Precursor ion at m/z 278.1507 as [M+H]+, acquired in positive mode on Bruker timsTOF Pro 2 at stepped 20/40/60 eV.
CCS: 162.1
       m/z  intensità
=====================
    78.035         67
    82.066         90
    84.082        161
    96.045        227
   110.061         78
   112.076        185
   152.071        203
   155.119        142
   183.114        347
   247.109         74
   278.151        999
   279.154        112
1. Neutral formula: C14H19N3O3
2. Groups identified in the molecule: amide, pyridine, piperidine
3. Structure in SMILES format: c1cncc(OCC(=O)N2CCCC(C(=O)NC)C2)c1
